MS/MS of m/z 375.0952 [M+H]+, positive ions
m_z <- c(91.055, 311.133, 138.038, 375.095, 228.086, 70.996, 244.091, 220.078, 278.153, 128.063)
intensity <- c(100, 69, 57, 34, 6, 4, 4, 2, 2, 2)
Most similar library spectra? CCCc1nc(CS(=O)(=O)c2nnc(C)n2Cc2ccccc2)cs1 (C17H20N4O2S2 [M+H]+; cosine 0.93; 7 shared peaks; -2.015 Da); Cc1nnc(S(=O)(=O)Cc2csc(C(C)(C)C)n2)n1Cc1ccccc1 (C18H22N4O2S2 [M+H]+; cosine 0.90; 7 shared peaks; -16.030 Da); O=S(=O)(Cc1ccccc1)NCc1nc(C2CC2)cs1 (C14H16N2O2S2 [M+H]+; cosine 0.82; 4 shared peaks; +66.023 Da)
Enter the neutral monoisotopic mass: 374.0871
Elemental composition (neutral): C17H18N4O2S2
Structural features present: sulfone, benzene ring, thiazole
Output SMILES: Cc1nnc(S(=O)(=O)Cc2csc(C3CC3)n2)n1Cc1ccccc1
Instrument: Bruker timsTOF Pro 2
Collision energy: stepped 20/40/60 eV
CCS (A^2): 183.9
